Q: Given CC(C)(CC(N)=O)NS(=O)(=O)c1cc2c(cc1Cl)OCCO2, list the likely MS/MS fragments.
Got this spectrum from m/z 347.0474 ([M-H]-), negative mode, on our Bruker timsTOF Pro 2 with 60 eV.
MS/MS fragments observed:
- BIG PEAKS, >30%: 77.9655	119.0139	154.9906	155.9864	183.9717
- MID-SIZE PEAKS, 5-30%: 91.0188	132.0459	160.0404	196.0066	244.9568
- SMALL PEAKS, <5%: 104.0497	120.0086	247.9784
CCS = 176.0
